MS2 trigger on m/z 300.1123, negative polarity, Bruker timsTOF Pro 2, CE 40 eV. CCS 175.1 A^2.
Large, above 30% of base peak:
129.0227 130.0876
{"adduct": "[M-H]-", "formula": "C13H20ClN3O3", "rdbe": "5", "smiles": "Cc1nn(CC(=O)NC(CC(C)C)C(=O)O)c(C)c1Cl"}
